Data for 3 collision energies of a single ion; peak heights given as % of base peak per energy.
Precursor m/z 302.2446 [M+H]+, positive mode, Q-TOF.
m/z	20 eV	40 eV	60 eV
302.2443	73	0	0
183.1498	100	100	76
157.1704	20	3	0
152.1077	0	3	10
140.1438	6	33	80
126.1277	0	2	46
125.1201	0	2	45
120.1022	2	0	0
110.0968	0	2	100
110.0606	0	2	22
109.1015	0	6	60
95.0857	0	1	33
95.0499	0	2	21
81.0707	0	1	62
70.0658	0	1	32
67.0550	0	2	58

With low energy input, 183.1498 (C10H19N2O+) is the prominent product ion; with high energy input, 110.0968 (C7H12N+) is.
- Major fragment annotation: 183.1498 C10H19N2O+, 157.1704 C9H21N2+, 140.1438 C9H18N+, 126.1277 C8H16N+, 125.1201 C8H15N+, 110.0968 C7H12N+, 110.0606 C6H8NO+, 109.1015 C8H13+
- What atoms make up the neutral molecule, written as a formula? C15H31N3O3
- Can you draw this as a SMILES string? COCCC(CO)NC(=O)NCC1N(C)CCCC1(C)C
